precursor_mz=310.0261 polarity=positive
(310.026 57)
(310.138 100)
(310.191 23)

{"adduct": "[M+H-H2O]+", "formula": "C14H18BrNOS", "instrument": "Orbitrap ID-X", "collision_energy": "20% (normalized)"}
